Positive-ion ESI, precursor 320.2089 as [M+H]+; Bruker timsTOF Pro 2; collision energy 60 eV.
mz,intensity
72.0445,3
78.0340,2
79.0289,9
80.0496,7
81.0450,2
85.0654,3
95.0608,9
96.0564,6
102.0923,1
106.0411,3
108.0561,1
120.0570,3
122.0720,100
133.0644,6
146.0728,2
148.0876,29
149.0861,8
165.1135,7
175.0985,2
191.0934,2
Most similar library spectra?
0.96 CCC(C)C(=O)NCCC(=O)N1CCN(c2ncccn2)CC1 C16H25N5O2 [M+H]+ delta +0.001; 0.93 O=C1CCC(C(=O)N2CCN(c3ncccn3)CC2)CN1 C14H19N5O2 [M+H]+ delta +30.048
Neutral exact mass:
319.2008
Which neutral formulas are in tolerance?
C16H25N5O2 (+2.5 ppm), C15H30ClN3O2 (-3.2 ppm), C13H26F5N3 (-9.6 ppm); 11 CHNOPSFCl formulas within 10 ppm
Formula:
C16H25N5O2
Q: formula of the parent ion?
C16H26N5O2+
Which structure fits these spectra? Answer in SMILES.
O=C(CCNC(=O)CC(C)C)N1CCN(c2ncccn2)CC1
